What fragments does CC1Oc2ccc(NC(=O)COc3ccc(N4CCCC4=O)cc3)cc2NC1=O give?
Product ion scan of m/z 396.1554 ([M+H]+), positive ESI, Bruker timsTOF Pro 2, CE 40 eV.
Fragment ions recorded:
mz,intensity
122.0607,27
160.0764,22
162.0918,54
163.0898,11
176.0711,100
177.0772,57
178.0780,39
190.0869,66
191.0840,26
218.0822,7
219.0773,11
220.0848,19
